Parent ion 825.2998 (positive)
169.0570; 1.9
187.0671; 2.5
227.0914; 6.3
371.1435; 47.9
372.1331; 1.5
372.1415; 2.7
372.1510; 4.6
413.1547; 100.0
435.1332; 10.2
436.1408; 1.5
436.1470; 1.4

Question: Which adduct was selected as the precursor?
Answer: [2M+H]+
Question: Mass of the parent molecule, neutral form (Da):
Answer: 412.1459
Question: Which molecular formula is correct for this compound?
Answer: C20H18F2N6O2
Question: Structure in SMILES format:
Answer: CC(=O)Nc1cc(F)c(F)cc1NC(=O)CCc1c(C)nc2c(C#N)cnn2c1C
Question: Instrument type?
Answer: Bruker timsTOF Pro 2
Question: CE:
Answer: 40 eV
Question: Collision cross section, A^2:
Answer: 253.8
